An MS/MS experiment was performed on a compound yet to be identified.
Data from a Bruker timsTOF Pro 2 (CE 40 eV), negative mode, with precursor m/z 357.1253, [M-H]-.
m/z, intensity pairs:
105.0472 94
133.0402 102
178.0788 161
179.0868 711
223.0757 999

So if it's [M-H]-, the molecule itself is 357.1253 + 1.0073 = 358.1326 Da.
Candidates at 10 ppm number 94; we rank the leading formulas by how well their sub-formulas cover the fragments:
C15H18N8OS +0.4 ppm, 100%
C19H19FN2O4 -0.9 ppm, 100%
C22H18N2O3 +2.3 ppm, 100%
C12H16F2N8O3 +3.4 ppm, 100%
C10H18F4N8S +4.0 ppm, 100%
Coverage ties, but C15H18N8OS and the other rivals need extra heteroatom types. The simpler C22H18N2O3 is right (+2.3 ppm; RDBE 15).
Explaining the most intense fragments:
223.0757 C15H11O2-, loss of C7H6N2O
179.0868 C14H11-, loss of C8H6N2O3
178.0788 C14H10-, loss of C8H7N2O3
133.0402 C7H5N2O-, loss of C15H12O2
105.0472 C6H5N2-, loss of C16H12O3
Cleaved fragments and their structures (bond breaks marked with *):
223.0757 *c1ccc2c(c1)CC(c1ccccc1)OC2=O
133.0402 *C(=O)NCc1ccccn1
105.0472 *NCc1ccccn1
Conclusion: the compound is c1c(C(=O)NCc2ccccn2)ccc2c1CC(c1ccccc1)OC2=O, formula C22H18N2O3.
